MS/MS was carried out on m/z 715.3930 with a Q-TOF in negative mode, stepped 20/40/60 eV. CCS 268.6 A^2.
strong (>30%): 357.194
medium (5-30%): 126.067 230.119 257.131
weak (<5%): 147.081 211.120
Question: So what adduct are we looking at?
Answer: [2M-H]-
Question: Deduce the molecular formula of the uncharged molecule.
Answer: C19H26N4O3
Question: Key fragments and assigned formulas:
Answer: 357.194 C19H25N4O3-; 230.119 C14H16NO2-; 126.067 C5H8N3O-
Question: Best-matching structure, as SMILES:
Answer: CN(C)Cc1nc(C(C)(C)NC(=O)C2CCCc3c(O)cccc32)no1
